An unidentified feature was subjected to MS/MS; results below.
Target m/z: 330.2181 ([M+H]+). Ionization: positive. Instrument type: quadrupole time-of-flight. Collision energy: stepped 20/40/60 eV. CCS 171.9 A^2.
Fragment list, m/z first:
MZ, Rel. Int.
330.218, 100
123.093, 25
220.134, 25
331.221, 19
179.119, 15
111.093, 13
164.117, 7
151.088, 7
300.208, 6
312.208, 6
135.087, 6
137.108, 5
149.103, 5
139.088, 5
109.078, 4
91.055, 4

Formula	C19H27N3O2
Groups	secondary amine, benzene ring, pyrazole
Smiles	c1ccc(C)cc1OCCNC1CCOC1c1c(C)nn(C)c1C
